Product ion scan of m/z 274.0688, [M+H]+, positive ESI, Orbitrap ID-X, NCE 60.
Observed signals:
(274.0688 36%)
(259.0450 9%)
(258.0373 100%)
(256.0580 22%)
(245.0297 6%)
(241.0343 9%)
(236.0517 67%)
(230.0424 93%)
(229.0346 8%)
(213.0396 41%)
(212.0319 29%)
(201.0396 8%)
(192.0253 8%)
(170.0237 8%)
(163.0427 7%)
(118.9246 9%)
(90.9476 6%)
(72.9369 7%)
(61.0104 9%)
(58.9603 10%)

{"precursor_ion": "C12H11F3NO3+", "fragments": "259.0450 C11H8F3NO3+, 258.0373 C11H7F3NO3+, 256.0580 C12H9F3NO2+, 241.0343 C11H6F3NO2+, 236.0517 C12H8F2NO2+, 230.0424 C10H7F3NO2+, 213.0396 C10H6F3NO+, 212.0319 C10H5F3NO+", "neutral_losses": "CH3 (a methyl radical) to 259.0450, H2O (water) to 256.0580", "formula": "C12H10F3NO3", "rdbe": "7", "smiles": "COc1cc2[nH]c(=O)cc(C(F)(F)F)c2cc1OC"}
